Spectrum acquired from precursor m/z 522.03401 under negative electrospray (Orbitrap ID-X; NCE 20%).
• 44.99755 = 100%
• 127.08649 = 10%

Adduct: [M+HCOO]-
Neutral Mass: 477.0358
Formula: C20H20BrN3O4S
Class: Benzothiazines
Name: 1-[(9-BROMO-5,5-DIOXIDO-6H-DIBENZO[C,E][1,2]THIAZIN-6-YL)ACETYL]-4-PIPERIDINECARBOXAMIDE
Smiles: NC(=O)C1CCN(C(=O)CN2c3ccc(Br)cc3-c3ccccc3S2(=O)=O)CC1
